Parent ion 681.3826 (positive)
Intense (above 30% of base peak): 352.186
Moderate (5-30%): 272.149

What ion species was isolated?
[2M+Na]+
What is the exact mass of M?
329.1964
Best-fit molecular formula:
C16H23N7O
Best-matching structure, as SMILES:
CNC(=O)c1nc(C)c(C)c(N2CCC(NCc3cc[nH]n3)C2)n1
Instrument:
Bruker timsTOF Pro 2
Which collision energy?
40 eV
CCS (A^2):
250.6
